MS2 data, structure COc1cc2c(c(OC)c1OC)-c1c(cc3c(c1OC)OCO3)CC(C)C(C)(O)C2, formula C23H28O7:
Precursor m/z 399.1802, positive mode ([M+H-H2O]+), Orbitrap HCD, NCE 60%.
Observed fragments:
255.0659(44.8);256.0735(40.2);257.0811(35.5);263.1073(26.9);264.1150(32.0);269.0818(32.6);272.0686(35.2);279.1028(30.0);284.0691(35.2);285.0764(42.0);291.1030(30.3);295.1341(34.5);297.0768(30.3);299.0924(100.0);300.0638(37.0);315.0870(37.8)
